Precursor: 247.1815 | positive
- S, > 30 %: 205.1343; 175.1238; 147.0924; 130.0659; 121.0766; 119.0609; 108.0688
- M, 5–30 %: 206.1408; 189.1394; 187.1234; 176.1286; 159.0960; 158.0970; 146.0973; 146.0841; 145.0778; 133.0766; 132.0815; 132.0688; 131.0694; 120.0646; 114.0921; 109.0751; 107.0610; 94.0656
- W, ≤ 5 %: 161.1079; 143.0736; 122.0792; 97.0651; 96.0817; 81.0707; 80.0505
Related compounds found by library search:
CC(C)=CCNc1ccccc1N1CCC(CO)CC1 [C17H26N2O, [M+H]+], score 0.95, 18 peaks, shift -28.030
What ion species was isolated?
[M+H]+
Formula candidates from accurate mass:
C12H23FN2O2 (-0.5 ppm), C13H27O2P (-2.6 ppm), C15H22N2O (+4.1 ppm), C12H26N2OS (-9.6 ppm); 5 CHNOPSFCl formulas within 10 ppm
Which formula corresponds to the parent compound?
C15H22N2O
Substructure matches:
alcohol; aniline nitrogen; benzene ring; piperidine
In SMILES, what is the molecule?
N(CC=C)c1ccccc1N1CCC(CO)CC1
Name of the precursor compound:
(1-{2-[(prop-2-en-1-yl)amino]phenyl}piperidin-4-yl)methanol
Instrument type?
Bruker timsTOF Pro 2
Collision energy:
40 eV
Collision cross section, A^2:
155.3
